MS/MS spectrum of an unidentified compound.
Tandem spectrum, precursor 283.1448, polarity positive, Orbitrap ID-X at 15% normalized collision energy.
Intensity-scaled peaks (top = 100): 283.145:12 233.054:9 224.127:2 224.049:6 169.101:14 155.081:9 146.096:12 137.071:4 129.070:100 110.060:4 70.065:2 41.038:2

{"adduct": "[M+H]+", "neutral_mass": "282.1368", "fragments": "155.081 C7H11N2O2+; 146.096 C10H12N+; 129.070 C10H9+", "formula": "C17H18N2O2", "groups": "amide; benzene ring", "smiles": "O=C(NC1C2Cc3ccccc3C21)C1CC(C2CC2)=NO1"}
